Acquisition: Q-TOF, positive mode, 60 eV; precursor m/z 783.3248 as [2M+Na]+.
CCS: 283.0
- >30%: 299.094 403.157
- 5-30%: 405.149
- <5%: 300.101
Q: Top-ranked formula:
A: C21H24N4OS
Q: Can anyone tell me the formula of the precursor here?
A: C42H48N8NaO2S2+
Q: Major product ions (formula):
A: 403.157 C21H24N4NaOS+; 299.094 C13H16N4NaOS+
Q: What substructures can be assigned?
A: amide; thioether; benzene ring
Q: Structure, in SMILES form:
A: CC(C)N(C(=O)CSc1nncn1C(C)c1ccccc1)c1ccccc1
